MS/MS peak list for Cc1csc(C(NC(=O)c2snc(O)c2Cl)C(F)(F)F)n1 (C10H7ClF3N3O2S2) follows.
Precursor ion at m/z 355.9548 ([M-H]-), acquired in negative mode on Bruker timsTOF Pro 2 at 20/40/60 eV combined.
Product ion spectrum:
{"ms2": [[355.9551,100],[335.9483,66],[315.9411,7],[299.9712,17],[279.9653,3],[248.9779,3],[220.9994,3],[208.9698,5],[200.9941,3],[160.0035,3],[158.9420,3],[133.9468,3],[90.9405,4]]}
CCS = 185.1
